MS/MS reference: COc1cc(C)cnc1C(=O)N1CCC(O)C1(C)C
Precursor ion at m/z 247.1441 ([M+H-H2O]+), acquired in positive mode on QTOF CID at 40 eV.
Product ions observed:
major: m/z 92.050
moderate: m/z 79.054 / 122.061
minor: m/z 65.038 / 81.070 / 150.057
CCS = 160.7
